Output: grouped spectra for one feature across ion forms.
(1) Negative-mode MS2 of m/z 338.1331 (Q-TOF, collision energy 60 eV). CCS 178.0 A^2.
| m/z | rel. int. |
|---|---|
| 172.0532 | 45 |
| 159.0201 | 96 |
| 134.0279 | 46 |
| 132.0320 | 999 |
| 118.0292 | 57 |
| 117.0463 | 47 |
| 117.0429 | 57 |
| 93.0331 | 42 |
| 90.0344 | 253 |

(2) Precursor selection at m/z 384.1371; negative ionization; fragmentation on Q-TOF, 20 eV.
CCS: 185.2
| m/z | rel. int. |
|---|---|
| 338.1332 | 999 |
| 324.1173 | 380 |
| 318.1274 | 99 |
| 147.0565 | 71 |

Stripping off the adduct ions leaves 339.1404 from 338.1331 as [M-H]-, 339.1389 from 384.1371 as [M+HCOO]-.
1. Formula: C16H19F2N3O3
2. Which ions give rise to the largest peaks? from the [M+HCOO]- precursor, 338.1332 C16H18F2N3O3-; 324.1173 C15H16F2N3O3-; 147.0565 C8H7N2O-
3. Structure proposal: c1(C(=O)NCC2(O)CCC(F)(F)CC2)cnn2cccc(OC)c12
4. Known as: N-[(4,4-difluoro-1-hydroxycyclohexyl)methyl]-4-methoxypyrazolo[1,5-a]pyridine-3-carboxamide
